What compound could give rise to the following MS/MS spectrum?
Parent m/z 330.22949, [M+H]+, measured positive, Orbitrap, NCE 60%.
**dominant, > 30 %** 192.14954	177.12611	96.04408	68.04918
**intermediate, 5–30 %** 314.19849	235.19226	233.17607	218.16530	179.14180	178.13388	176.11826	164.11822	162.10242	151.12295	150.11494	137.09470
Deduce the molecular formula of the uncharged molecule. C18H27N5O. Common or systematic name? 4-tert-butyl-2-methyl-6-{4-[(2-methyl-1,3-oxazol-4-yl)methyl]piperazin-1-yl}pyrimidine. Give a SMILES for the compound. Cc1nc(N2CCN(Cc3coc(C)n3)CC2)cc(C(C)(C)C)n1.
